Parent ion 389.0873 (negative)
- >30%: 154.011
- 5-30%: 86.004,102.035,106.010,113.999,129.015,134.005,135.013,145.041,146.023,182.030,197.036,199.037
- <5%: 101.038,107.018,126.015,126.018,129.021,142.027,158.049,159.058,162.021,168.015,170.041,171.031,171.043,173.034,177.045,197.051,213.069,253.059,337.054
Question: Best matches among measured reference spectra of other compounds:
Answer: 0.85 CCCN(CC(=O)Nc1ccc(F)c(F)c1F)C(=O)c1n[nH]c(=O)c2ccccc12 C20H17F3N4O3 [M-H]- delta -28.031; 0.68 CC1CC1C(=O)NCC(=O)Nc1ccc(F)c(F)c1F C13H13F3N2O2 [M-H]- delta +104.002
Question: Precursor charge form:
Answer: [M-H]-
Question: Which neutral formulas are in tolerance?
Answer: C18H13F3N4O3 (+1.5 ppm), C18H16F2N4O2S (-4.2 ppm), C15H14N6O7 (+5.6 ppm), C17H21Cl2FN2O3 (+8.3 ppm); 181 CHNOPSFCl formulas within 10 ppm
Question: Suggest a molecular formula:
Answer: C18H13F3N4O3
Question: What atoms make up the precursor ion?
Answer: C18H12F3N4O3-
Question: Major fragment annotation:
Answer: 154.011 C7H2F2NO-, 146.023 C6H3F3N-, 145.041 C8H5N2O-
Question: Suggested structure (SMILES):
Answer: CN(CC(=O)Nc1ccc(F)c(F)c1F)C(=O)c1n[nH]c(=O)c2ccccc12
Question: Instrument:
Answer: Bruker timsTOF Pro 2
Question: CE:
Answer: 60 eV
Question: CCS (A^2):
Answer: 182.2
